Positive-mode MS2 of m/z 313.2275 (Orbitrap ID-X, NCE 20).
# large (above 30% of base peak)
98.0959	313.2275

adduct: [M+H]+
formula: C20H28N2O
fragments: 98.0959 C6H12N+
rdbe: 8
groups: amide; tertiary amine; benzene ring; piperidine
smiles: O=C(CCN1CCCCC1)Nc1c2c(cc3c1CCC3)CCC2
